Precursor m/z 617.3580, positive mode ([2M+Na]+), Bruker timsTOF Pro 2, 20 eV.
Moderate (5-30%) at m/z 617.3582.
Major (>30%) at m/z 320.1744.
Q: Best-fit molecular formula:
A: C18H23N3O
Q: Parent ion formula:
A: C36H46N6NaO2+
Q: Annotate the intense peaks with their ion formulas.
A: 320.1744 C18H23N3NaO+
